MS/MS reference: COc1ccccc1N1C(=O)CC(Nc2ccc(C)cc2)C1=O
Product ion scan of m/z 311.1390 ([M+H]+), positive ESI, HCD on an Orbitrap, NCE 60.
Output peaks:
91.0539; 121
94.0647; 135
106.0648; 106
107.0726; 358
117.0570; 129
118.0648; 999
119.0601; 136
122.0597; 101
132.0804; 214
134.0961; 570
135.0312; 140
160.0754; 340
